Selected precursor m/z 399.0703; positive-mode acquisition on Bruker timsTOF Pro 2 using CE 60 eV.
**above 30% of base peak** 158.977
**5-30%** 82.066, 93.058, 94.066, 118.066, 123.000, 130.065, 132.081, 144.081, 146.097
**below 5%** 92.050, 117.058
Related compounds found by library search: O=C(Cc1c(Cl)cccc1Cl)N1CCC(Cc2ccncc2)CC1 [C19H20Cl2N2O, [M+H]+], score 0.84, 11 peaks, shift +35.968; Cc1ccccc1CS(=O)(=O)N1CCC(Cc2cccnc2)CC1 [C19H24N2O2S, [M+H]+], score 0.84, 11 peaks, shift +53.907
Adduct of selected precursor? [M+H]+
Molecular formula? C18H20Cl2N2O2S
Fragmentation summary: 158.977 C7H5Cl2+, 132.081 C9H10N+, 118.066 C8H8N+, 94.066 C6H8N+, 82.066 C5H8N+
Does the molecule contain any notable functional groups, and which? sulfonamide; benzene ring; pyridine; piperidine; aryl chloride
Canonical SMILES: O=S(=O)(Cc1c(Cl)cccc1Cl)N1CCC(Cc2cccnc2)CC1
